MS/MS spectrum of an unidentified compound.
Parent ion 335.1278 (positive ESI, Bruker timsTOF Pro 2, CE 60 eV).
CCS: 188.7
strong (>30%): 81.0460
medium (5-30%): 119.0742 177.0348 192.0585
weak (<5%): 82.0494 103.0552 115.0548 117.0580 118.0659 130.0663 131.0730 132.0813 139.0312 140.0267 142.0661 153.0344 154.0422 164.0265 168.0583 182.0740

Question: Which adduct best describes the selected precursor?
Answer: [M+H]+
Question: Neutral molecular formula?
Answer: C16H19ClN4O2
Question: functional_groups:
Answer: amide; benzene ring; pyrazole; aryl chloride
Question: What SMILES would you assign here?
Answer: CCc1ccc(Cl)c(CC)c1NC(=O)C(=O)NCc1cc[nH]n1
Question: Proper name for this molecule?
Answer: N'-(3-chloro-2,6-diethylphenyl)-N-[(1H-pyrazol-3-yl)methyl]ethanediamide
